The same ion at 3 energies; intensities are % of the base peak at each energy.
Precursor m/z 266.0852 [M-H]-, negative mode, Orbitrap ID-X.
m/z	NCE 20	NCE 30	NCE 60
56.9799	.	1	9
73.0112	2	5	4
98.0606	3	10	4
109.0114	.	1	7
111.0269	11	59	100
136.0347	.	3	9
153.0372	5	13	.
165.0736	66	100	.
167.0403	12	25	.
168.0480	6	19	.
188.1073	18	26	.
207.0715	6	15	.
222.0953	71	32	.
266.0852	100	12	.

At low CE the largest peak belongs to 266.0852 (C13H16NO3S-); by high CE, 111.0269 (C6H7S-) is largest.
Q: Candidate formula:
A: C13H17NO3S
Q: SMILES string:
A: c1c(C)sc(C)c1C(=O)N(CC(=O)O)CC1CC1
